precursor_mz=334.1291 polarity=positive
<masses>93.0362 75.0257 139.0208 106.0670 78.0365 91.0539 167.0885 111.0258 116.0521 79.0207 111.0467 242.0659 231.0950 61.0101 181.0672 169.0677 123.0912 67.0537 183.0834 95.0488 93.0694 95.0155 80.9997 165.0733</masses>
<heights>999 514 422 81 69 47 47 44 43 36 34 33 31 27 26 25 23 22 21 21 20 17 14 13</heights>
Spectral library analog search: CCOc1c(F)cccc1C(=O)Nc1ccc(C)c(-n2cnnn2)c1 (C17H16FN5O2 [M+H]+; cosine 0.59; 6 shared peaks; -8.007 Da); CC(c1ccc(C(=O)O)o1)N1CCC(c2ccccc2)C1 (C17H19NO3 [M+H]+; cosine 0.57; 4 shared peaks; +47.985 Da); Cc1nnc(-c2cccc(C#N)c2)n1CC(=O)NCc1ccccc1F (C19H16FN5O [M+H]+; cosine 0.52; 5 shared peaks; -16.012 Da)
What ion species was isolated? [M+H]+
What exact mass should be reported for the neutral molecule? 333.1219
Formula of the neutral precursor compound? C17H23NO2SSi
Predicted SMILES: Cc1ccc(S(=O)(=O)NC[Si](C)(C)Cc2ccccc2)cc1
Any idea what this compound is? N-((Benzyldimethylsilyl)methyl)-4-methylbenzenesulfonamide
Instrument: Orbitrap ID-X
Energy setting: 60% (normalized)
